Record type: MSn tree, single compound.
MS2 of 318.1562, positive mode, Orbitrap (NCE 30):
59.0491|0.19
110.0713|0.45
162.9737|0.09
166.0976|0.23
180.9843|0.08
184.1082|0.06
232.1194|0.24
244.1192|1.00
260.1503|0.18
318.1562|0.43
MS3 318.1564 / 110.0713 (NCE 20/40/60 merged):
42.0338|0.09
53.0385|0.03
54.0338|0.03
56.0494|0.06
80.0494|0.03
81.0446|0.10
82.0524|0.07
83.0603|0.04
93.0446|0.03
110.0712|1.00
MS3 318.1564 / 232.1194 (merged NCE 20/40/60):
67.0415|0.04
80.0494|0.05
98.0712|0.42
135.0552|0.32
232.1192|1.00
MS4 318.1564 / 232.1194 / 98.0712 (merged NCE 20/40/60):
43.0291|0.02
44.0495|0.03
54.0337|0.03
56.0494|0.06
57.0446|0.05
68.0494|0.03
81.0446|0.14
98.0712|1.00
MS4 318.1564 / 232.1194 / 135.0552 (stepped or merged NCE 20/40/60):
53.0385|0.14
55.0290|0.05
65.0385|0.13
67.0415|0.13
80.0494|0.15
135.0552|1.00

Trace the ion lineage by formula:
C15H20N5O3+, minus C10H12N2O3 gives C5H8N3+
C15H20N5O3+, minus C4H6O2 gives C11H14N5O+, minus C7H6N2O gives C4H8N3+
C15H20N5O3+, minus C4H6O2 gives C11H14N5O+, minus C4H7N3 gives C7H7N2O+
Which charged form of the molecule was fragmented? [M+H]+
Which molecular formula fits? C15H19N5O3
Chemical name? 2-ethoxy-N-(3-methyl-1-(4-oxo-4,5,6,7-tetrahydro-3H-cyclopenta(d)pyrimidin-2-yl)-1H-pyrazol-5-yl)acetamide
Translate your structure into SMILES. CCOCC(=O)Nc1cc(C)nn1-c1nc(=O)c2c([nH]1)CCC2
